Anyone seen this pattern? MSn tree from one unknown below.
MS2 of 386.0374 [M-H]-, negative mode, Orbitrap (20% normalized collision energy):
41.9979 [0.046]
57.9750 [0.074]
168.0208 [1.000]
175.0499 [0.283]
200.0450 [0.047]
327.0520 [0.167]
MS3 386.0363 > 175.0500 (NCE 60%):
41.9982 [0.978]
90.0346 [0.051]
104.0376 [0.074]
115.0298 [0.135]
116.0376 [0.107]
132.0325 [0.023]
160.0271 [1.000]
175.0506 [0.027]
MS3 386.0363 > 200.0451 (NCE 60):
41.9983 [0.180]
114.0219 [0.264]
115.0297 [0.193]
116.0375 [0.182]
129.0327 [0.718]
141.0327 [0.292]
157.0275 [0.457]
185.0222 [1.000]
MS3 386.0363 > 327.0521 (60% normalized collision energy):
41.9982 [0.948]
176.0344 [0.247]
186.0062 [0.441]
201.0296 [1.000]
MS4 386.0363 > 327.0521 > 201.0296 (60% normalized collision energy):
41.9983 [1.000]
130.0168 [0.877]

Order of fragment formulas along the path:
C18H13ClN3O3S- -(C9H6ClNOS)-> C9H7N2O2-
C18H13ClN3O3S- -(CHNS)-> C17H12ClN2O3-
Question: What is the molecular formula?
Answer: C18H14ClN3O3S
Question: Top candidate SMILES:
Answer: Cc1ccc(C(=O)NC(=S)Nc2ccc3c(c2)C(=O)N(C)C3=O)cc1Cl
